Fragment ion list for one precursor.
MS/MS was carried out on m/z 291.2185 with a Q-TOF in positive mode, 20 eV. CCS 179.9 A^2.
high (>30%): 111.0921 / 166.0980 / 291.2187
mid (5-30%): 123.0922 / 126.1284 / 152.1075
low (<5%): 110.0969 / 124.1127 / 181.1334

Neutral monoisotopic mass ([M+H]+): 291.2185 - 1.0073 = 290.2112 Da
Considering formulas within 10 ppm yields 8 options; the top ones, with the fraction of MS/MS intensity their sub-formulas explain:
C16H26N4O +1.9 ppm, 99%
C13H27FN4O2 -2.0 ppm, 53%
C14H31N2O2P -3.8 ppm, 53%
C9H23FN10 +7.3 ppm, 64%
C13H30N4OS -9.7 ppm, 53%
The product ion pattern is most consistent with C16H26N4O (mass error +1.9 ppm, RDBE 6).
Can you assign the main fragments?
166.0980 C8H12N3O+, loss of C8H15N
152.1075 C9H14NO+, loss of C7H13N3
126.1284 C8H16N+, loss of C8H11N3O
123.0922 C7H11N2+, loss of C9H16N2O
111.0921 C6H11N2+, loss of C10H16N2O
110.0969 C7H12N+, loss of C9H15N3O
Putative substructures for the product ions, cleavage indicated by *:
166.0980 *C(=O)NCc1cn(C)nc1CC
152.1075 *C(=O)N1CCCC(C2CC2)C1
126.1284 *N1CCCC(C2CC2)C1
123.0922 *Cc1cn(C)nc1CC
Final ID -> CCc1nn(C)cc1CNC(=O)N1CCCC(C2CC2)C1 | C16H26N4O
